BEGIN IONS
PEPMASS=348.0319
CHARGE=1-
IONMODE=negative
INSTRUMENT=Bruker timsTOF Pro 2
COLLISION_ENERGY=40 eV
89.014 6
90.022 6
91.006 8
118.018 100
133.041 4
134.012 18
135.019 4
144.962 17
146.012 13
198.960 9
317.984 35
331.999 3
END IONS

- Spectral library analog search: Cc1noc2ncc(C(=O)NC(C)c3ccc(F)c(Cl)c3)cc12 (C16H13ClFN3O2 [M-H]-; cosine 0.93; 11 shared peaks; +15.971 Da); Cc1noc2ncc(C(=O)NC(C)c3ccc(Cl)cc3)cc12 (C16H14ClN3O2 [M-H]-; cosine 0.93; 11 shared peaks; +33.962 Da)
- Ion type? [M-H]-
- Monoisotopic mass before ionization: 349.0385
- Assigned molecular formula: C16H13Cl2N3O2
- What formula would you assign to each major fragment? 317.984 C14H6Cl2N3O2-, 198.960 C8H3Cl2NO-, 144.962 C6H3Cl2-, 133.041 C7H5N2O-, 90.022 C5H2N2-, 89.014 C5HN2-
- Functional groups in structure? amide, benzene ring, pyridine, aryl chloride
- Can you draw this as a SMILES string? Cc1noc2ncc(C(=O)NC(C)c3ccc(Cl)c(Cl)c3)cc12
